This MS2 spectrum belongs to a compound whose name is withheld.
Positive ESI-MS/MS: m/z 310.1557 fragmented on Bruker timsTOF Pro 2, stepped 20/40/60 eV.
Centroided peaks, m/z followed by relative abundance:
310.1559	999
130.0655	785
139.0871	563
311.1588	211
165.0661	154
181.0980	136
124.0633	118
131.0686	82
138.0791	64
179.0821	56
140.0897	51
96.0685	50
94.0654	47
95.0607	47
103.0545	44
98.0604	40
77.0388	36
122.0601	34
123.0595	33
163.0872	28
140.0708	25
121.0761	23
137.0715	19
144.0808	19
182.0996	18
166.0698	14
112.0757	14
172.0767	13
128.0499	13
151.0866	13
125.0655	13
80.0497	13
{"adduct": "[M+H]+", "precursor_ion": "C18H20N3O2+", "fragments": "181.0980 C9H13N2O2+; 179.0821 C9H11N2O2+; 165.0661 C8H9N2O2+; 139.0871 C7H11N2O+; 138.0791 C7H10N2O+; 130.0655 C9H8N+; 124.0633 C6H8N2O+; 96.0685 C5H8N2+", "diagnostic_ions": "130.0655 = indolylmethyl (quinolinium); 77.0388 = phenyl", "formula": "C18H19N3O2", "smiles": "Cc1cc(=O)n(C)cc1NC(=O)CCc1c[nH]c2ccccc12"}
